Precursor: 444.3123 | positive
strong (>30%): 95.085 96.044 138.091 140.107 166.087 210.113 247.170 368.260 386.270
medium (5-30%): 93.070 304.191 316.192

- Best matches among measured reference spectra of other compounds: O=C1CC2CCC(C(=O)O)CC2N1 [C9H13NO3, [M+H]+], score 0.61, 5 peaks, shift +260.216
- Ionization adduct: [M+H]+
- What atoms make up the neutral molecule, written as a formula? C27H41NO4
- Annotated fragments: 386.270 C24H36NO3+, 368.260 C24H34NO2+, 316.192 C19H26NO3+, 247.170 C16H23O2+, 96.044 C5H6NO+
- Calc. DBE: 8
- To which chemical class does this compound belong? Organoheterocyclic compounds > Isoindoles and derivatives
- What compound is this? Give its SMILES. CC1=CC2C=C(C)C(C)C3C(CC(C)C)NC(=O)C23C(=O)CCC2OC(C)(C)OC2CC1
- Which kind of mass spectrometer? Orbitrap ID-X
- Collision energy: stepped or merged NCE 20/30/60
